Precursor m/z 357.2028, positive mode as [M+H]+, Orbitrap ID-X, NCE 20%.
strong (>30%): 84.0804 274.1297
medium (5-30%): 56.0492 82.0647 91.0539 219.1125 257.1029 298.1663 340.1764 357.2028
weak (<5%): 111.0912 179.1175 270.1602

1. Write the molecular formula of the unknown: C18H24N6O2
2. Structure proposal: NC(=O)CCN(Cc1ccccc1)C(=O)c1cn(C2CCNCC2)nn1
3. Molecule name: 3-{N-benzyl-1-[1-(piperidin-4-yl)-1H-1,2,3-triazol-4-yl]formamido}propanamide
